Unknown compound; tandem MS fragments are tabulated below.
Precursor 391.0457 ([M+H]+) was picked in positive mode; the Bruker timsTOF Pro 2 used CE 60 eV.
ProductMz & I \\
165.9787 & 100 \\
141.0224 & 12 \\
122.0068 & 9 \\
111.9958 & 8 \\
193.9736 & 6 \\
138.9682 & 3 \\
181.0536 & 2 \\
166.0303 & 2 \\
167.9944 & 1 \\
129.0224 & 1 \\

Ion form [M+H]+; neutral M computed as 391.0457 - 1.0073 = 390.0384.
We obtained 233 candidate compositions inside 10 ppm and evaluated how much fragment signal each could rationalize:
C19H10ClF3N2O2 +0.3 ppm, 100%
C11H12Cl2F4N6O -0.4 ppm, 100%
C14H10N6O6S +0.4 ppm, 100%
C17H15ClN4OS2 +2.2 ppm, 100%
C17H15ClN4OS2 or C14H10N6O6S? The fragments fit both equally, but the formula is C17H15ClN4OS2 (+2.2 ppm, RDBE 12).
Subformula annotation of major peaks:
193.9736 C8H4NOS2+, loss of C9H12ClN3
165.9787 C7H4NS2+, loss of C10H12ClN3O
Compound: O=C(NC1CCN(c2ncccc2Cl)C1)c1cnc(-c2ccsc2)s1; Formula: C17H15ClN4OS2
